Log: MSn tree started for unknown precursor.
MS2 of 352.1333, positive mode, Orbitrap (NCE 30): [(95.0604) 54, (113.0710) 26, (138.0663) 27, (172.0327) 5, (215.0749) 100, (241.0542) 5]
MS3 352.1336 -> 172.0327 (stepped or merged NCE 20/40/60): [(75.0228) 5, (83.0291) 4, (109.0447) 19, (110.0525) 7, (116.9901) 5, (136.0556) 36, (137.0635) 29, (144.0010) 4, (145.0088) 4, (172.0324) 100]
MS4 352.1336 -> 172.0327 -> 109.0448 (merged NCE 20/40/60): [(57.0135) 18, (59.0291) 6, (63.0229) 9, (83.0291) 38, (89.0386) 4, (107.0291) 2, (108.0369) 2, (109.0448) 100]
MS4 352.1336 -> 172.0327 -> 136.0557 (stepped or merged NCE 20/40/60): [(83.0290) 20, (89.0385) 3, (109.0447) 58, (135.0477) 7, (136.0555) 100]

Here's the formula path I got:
C16H20ClFN5O+ -(C8H12N4O)-> C8H8ClFN+ -(ClH)-> C8H7FN+
1. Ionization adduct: [M+H]+
2. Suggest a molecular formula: C16H19ClFN5O
3. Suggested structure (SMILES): Cc1cc(CNC(=O)N2CCN(c3ccc(F)cc3Cl)CC2)n[nH]1
